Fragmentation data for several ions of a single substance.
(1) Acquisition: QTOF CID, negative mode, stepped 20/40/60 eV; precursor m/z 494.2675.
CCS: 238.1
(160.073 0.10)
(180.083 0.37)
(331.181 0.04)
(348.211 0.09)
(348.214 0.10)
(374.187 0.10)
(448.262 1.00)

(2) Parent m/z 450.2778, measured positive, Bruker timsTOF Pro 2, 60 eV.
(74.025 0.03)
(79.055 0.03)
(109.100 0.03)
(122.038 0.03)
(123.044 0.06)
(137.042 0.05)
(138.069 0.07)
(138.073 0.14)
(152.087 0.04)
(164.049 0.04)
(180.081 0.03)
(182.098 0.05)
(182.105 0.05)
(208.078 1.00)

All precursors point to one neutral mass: 449.2693 from 494.2675 as [M+HCOO]-; 449.2705 from 450.2778 as [M+H]+.
From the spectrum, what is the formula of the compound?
C24H36FN3O4
Which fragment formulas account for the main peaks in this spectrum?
from the [M+HCOO]- precursor, 448.262 C24H35FN3O4-, 348.211 C19H27FN3O2-, 180.083 C10H11FNO-
Tentative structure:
C1(CNC(=O)OC(C)(C)C)CCC(CNC(=O)c2ccc(N3CCOCC3)c(F)c2)CC1
